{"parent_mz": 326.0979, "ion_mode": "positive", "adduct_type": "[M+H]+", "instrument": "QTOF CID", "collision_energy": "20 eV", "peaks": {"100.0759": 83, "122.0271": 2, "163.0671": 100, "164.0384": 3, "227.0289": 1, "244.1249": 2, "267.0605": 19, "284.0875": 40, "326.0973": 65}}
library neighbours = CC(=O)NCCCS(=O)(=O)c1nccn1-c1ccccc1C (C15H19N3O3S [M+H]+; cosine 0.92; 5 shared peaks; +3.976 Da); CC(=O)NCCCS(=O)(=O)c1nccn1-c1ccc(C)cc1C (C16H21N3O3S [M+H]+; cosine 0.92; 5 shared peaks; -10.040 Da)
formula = C14H16FN3O3S
neutral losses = C2H2O (ketene) to 284.0875
groups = amide; sulfone; benzene ring; imidazole; aryl fluoride
smiles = CC(=O)NCCCS(=O)(=O)c1nccn1-c1cccc(F)c1
